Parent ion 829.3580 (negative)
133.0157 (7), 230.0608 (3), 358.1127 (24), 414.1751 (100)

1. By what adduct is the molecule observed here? [2M-H]-
2. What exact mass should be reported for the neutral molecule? 415.1820
3. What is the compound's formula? C21H23F2N5O2
4. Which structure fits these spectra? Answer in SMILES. CC(C)(C)n1cc(C#N)c(NC(=O)C2CCN(C(=O)c3ccc(F)cc3F)CC2)n1
5. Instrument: Bruker timsTOF Pro 2
6. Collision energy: 60 eV
7. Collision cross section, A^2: 281.7
